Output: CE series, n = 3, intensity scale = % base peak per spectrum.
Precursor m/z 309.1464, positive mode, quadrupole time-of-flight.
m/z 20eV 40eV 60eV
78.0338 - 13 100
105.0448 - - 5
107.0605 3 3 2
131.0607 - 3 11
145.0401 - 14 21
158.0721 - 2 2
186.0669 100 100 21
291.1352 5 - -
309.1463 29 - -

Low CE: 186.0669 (C10H8N3O+) most intense. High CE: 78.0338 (C5H4N+) most intense.
1. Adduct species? [M+H]+
2. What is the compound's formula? C16H16N6O
3. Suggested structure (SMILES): Cc1c(C(=O)NC2(c3ncc[nH]3)CC2)cnn1-c1ccccn1
4. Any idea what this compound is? N-[1-(1H-imidazol-2-yl)cyclopropyl]-5-methyl-1-(pyridin-2-yl)-1H-pyrazole-4-carboxamide
